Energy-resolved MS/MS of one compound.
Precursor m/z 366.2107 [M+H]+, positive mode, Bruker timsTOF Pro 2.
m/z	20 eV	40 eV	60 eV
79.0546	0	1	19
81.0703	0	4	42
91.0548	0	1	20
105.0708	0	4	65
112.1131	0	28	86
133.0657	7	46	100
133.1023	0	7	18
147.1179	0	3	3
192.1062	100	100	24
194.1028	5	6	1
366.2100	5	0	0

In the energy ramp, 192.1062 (C8H18NO2S+) starts as the base peak and 133.0657 (C9H9O+) ends as it.
FRAGMENTS	192.1062 C8H18NO2S+; 133.1023 C10H13+; 133.0657 C9H9O+; 112.1131 C7H14N+; 105.0708 C8H9+; 91.0548 C7H7+; 81.0703 C6H9+; 79.0546 C6H7+
FORMULA	C20H31NO3S
SMILES	CC(C)c1ccc(CCC(=O)N(C)C2CCCCC2S(C)(=O)=O)cc1
NAME	N-(2-methanesulfonylcyclohexyl)-N-methyl-3-[4-(propan-2-yl)phenyl]propanamide
